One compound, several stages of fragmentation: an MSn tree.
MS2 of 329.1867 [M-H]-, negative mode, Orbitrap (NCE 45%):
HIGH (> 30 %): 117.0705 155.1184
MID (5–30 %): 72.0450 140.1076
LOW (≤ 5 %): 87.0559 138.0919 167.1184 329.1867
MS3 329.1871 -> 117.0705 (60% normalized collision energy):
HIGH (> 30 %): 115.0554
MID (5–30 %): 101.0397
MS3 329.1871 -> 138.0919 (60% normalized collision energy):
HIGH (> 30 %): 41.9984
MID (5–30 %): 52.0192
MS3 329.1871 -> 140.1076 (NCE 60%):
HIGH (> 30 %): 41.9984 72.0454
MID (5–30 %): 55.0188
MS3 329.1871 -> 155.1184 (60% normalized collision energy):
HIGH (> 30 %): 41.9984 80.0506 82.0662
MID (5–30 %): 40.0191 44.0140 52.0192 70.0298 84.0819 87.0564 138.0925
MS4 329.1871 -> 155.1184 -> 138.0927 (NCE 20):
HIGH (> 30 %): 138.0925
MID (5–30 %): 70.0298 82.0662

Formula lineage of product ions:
C19H25N2O3- -(C10H16N2O3)-> C9H9-
C19H25N2O3- -(C11H13NO2)-> C8H12NO-
C19H25N2O3- -(C11H11NO2)-> C8H14NO-
C19H25N2O3- -(C11H10O2)-> C8H15N2O- -(H3N)-> C8H12NO-
What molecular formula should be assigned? C19H26N2O3
Give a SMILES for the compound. CC(C(=O)NC1CCCC1)N1CC(C(=O)O)C(c2ccccc2)C1
